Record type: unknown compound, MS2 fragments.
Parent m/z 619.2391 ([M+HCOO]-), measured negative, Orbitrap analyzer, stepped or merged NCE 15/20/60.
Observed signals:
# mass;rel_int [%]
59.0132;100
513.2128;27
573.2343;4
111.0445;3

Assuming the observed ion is [M+HCOO]-, M is 619.2391 - 44.9982 = 574.2409 Da.
With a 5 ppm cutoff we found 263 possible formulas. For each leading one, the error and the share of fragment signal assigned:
C28H34N10S2 -0.1 ppm, 100%
C36H40Cl2O2 +0.6 ppm, 100%
C33H28F2N8 +0.7 ppm, 100%
C30H38O11 -0.9 ppm, 100%
Candidate C30H38O11 preferred (-0.9 ppm, RDBE 12); candidates such as C28H34N10S2 achieve the same coverage only with more heteroatom kinds.
Given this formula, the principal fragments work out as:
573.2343 C30H37O11-, loss of formic acid from the adduct (CH2O2)
513.2128 C28H33O9-, loss of C3H6O4
59.0132 C2H3O2-, loss of C29H36O11; acetate or sugar cross-ring ion
Biosynthesis-based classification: Terpenoids / Triterpenoids
Where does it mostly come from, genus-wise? Melia
Thus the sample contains Isochuanliansu (C30H38O11), drawn as CC(=O)OC1CC(O)C23COC(O)C1(C)C2CC(O)C1(C)C2C(=O)CC(c4ccoc4)C2(C)C(OC(C)=O)C(=O)C13.
